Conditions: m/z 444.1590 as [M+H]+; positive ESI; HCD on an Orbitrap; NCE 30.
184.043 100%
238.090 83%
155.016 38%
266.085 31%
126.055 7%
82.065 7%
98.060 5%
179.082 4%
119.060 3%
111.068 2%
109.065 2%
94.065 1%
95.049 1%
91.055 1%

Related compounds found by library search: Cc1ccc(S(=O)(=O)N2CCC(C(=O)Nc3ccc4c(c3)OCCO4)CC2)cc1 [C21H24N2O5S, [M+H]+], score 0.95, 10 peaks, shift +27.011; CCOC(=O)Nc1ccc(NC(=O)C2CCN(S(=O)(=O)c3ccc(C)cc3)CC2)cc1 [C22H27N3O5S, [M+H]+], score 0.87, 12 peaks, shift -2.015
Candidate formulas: C22H25N3O5S (+0.5 ppm), C17H31ClF5NS2 (+2.4 ppm), C27H22FNO4 (-3.5 ppm); 106 CHNOPSFCl formulas within 5 ppm
Formula: C22H25N3O5S
Which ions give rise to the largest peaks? 238.090 C12H16NO2S+; 184.043 C8H10NO2S+; 155.016 C7H7O2S+
Give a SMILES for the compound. COc1cccc(-c2noc(C3CCN(S(=O)(=O)c4ccc(C)cc4)CC3)n2)c1OC
